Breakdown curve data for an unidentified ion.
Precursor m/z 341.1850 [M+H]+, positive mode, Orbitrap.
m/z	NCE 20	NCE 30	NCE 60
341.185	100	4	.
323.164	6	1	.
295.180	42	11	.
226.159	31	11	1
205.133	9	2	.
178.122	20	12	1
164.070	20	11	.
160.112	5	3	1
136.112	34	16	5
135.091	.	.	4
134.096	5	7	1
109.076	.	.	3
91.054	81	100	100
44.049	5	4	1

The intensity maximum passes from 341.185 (C20H25N2O3+) at low energy to 91.054 (C7H7+) at high energy.
{"fragments": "295.180 C19H23N2O+, 178.122 C11H16NO+, 164.070 C9H10NO2+, 136.112 C9H14N+, 91.054 C7H7+", "formula": "C20H24N2O3", "smiles": "CCc1cccc(C)c1NC(=O)CC(NCc1ccccc1)C(=O)O"}
